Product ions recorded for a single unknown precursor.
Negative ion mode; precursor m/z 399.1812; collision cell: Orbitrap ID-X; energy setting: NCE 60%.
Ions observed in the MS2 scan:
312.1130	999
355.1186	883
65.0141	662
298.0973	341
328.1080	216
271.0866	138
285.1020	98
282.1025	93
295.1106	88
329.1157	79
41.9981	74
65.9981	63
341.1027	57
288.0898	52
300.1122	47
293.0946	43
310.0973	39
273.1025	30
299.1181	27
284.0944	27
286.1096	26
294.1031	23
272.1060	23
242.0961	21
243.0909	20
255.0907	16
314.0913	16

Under [M-H]-, neutral M equals 399.1812 + 1.0073 = 400.1885 Da.
Against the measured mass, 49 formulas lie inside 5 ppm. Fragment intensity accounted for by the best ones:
C16H28N6O4S -2.0 ppm, 100%
C14H22F2N10O2 -2.6 ppm, 97%
C16H25F5N4O2 -3.2 ppm, 98%
C24H24N4O2 -3.6 ppm, 100%
Candidate C24H24N4O2 preferred (-3.6 ppm, RDBE 15); candidates such as C16H28N6O4S achieve the same coverage only with more heteroatom kinds.
Fragments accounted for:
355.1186 C21H15N4O2-, loss of C3H8
329.1157 C20H15N3O2-, loss of C4H8N
328.1080 C20H14N3O2-, loss of C4H9N
312.1130 C20H14N3O-, loss of C4H9NO
285.1020 C19H13N2O-, loss of C5H10N2O
282.1025 C19H12N3-, loss of C5H11NO2
271.0866 C18H11N2O-, loss of C6H12N2O
65.9981 C3NO-, loss of C21H23N3O
65.0141 C3HN2-, loss of C21H22N2O2
For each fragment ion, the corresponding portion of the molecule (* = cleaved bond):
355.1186 *C1(c2cc(CO)cc(-c3ccccc3)c2)C(C#N)=C(N)Oc2n[nH]c(C)c21
329.1157 *C1=C(N)Oc2n[nH]c(C)c2C1(*)c1cc(CO)cc(-c2ccccc2)c1
328.1080 *C1=C(N)Oc2n[nH]c(C)c2C1(*)c1cc(CO)cc(-c2ccccc2)c1
65.0141 *C(N)=C(*)C#N
The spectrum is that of SHIN1, C24H24N4O2, SMILES Cc1[nH]nc2c1C(c1cc(CO)cc(-c3ccccc3)c1)(C(C)C)C(C#N)=C(N)O2.
